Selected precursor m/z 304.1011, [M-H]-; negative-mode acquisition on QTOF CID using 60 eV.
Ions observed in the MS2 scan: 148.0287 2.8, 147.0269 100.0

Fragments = 147.0269 C9H7S-
Formula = C16H19NO3S
Groups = amide, alcohol, benzene ring, thiophene
Smiles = Cc1ccc2sc(C(=O)NC3(CCO)CCOC3)cc2c1
